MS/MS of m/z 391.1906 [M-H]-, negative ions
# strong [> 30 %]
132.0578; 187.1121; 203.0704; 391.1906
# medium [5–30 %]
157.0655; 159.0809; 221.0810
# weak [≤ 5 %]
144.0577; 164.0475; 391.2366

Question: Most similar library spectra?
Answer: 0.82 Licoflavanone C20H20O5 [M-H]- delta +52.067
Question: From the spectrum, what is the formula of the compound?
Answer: C25H28O4
Question: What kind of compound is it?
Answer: Flavonoids
Question: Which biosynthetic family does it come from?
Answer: Shikimates and Phenylpropanoids; Flavonoids; Flavanones
Question: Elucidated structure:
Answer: CC(C)=CCc1cc(C2CC(=O)c3ccc(O)c(CC=C(C)C)c3O2)ccc1O
Question: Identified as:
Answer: Glabrol
Question: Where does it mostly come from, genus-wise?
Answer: Glycyrrhiza
Question: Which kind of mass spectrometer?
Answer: Orbitrap ID-X
Question: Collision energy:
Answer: stepped or merged NCE 20/45/60
